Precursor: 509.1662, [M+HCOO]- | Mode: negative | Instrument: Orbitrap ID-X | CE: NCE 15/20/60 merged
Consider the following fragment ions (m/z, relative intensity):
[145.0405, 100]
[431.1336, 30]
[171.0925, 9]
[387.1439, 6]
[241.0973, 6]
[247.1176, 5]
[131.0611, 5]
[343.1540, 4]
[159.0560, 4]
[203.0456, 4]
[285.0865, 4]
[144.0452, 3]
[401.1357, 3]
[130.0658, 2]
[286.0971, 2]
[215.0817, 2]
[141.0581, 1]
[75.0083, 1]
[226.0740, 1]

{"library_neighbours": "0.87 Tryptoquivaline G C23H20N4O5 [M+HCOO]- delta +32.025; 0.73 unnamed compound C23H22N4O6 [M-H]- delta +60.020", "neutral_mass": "464.1696", "candidate_formulas": "C24H24N4O6 (-3.4 ppm), C18H27F6N2O3P (+3.6 ppm), C15H26FN8O6P (-3.7 ppm); 138 CHNOPSFCl formulas within 5 ppm", "formula": "C24H24N4O6", "precursor_ion": "C25H25N4O8-", "fragments": "431.1336 C23H19N4O5-, 285.0865 C15H13N2O4-, 241.0973 C14H13N2O2-, 203.0456 C10H7N2O3-, 171.0925 C11H11N2-, 159.0560 C9H7N2O-, 145.0405 C8H5N2O-, 131.0611 C8H7N2-", "rdbe": "15", "class": "Carboxylic acids and derivatives / Amino acids, peptides, and analogues", "smiles": "COC(=O)C(CC1(O)c2ccccc2N2C(=O)C(C)(C)N(O)C21)n1cnc2ccccc2c1=O", "name": "Tryptoquivaline R"}
